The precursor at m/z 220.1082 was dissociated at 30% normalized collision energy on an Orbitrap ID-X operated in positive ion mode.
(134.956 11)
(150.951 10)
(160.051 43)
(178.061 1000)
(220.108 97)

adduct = [M+NH4]+
candidate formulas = C11H10N2O2 (+0.7 ppm), C8H14ClF3 (+3.8 ppm), C8H11FN2O3 (-4.9 ppm), C6H11ClN6 (+5.0 ppm); 5 CHNOPSFCl formulas within 5 ppm
formula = C11H10N2O2
smiles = Cc1nc2ccc(C(=O)O)cc2nc1C
